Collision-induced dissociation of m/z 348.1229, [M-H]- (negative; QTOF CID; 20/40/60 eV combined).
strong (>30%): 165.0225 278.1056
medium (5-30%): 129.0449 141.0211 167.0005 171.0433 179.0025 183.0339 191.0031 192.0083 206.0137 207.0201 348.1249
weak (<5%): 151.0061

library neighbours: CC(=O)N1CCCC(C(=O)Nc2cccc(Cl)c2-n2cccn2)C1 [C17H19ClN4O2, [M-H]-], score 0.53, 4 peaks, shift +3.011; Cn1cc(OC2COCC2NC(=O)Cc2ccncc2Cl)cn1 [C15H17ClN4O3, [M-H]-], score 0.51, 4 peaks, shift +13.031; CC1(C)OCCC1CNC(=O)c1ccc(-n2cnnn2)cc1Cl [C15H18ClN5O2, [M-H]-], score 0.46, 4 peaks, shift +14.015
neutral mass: 349.1306
formula: C16H20ClN5O2
fragments: 278.1056 C15H12N5O-, 167.0005 C7H4ClN2O-, 165.0225 C8H6ClN2-
smiles: CC(=O)Nc1ccc(Cl)cc1NC(=O)c1cn(CCC(C)C)nn1
